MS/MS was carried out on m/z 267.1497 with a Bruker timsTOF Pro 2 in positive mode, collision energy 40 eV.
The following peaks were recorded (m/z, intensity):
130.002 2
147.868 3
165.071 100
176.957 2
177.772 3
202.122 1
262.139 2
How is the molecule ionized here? [M+H]+. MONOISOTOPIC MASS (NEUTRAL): 266.1419. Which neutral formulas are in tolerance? C17H18N2O (+1.9 ppm), C9H22N4O3S (+4.4 ppm), C7H19FN8S (-5.0 ppm), C12H24FO3P (-8.6 ppm); 13 CHNOPSFCl formulas within 10 ppm. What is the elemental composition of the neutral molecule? C17H18N2O. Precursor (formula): C17H19N2O+. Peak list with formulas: 165.071 C13H9+. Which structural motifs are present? amide; primary amine; benzene ring. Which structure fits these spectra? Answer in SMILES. CC(N)C(=O)N(C)C1c2ccccc2-c2ccccc21.
